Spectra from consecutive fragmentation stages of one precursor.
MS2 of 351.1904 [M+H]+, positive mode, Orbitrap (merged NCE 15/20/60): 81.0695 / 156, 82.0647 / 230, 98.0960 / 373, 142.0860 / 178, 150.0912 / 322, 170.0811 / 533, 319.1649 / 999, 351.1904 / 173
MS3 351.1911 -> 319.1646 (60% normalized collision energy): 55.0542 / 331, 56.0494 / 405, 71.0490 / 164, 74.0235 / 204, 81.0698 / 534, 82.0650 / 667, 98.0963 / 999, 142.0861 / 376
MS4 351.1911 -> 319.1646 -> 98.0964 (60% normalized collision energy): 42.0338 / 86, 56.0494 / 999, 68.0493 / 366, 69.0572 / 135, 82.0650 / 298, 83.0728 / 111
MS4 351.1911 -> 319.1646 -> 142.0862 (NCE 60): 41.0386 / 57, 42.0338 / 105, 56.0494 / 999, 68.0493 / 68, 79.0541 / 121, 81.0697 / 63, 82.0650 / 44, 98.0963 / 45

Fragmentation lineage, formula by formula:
C18H27N2O5+ -(CH4O)-> C17H23N2O4+ -(C11H11NO4)-> C6H12N+
C18H27N2O5+ -(CH4O)-> C17H23N2O4+ -(C10H11NO2)-> C7H12NO2+
- Which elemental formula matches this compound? C18H26N2O5
- Tentative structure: COc1cccc(C(CNC(=O)N2CCC(C)(C(=O)O)CC2)OC)c1
